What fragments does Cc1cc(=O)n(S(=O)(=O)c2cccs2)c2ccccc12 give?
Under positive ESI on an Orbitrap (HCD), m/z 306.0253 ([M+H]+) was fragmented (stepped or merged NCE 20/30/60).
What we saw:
STRONG (over 30%): 146.957 [C4H3O2S2+] 306.025 [C14H12NO3S2+] 98.990
MEDIUM (5 to 30%): 159.068 [C10H9NO+] 55.018 82.995 [C4H3S+]
WEAK (up to 5%): 44.979
